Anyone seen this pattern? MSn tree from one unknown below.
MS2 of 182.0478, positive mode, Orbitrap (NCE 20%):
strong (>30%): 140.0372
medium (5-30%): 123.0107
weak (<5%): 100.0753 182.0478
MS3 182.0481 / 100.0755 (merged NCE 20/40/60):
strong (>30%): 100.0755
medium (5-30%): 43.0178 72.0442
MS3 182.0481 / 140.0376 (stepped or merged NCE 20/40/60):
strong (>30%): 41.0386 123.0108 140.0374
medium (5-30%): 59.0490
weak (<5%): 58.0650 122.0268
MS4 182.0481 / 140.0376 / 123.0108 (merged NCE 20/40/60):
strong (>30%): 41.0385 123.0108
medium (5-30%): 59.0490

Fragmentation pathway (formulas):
C5H12NO4S+, minus H2O3S gives C5H10NO+
C5H12NO4S+, minus C2H2O gives C3H10NO3S+, minus H3N gives C3H7O3S+
{"adduct": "[M+H]+", "formula": "C5H11NO4S", "smiles": "CC(=O)NCCCS(=O)(=O)O", "name": "Acamprosate"}
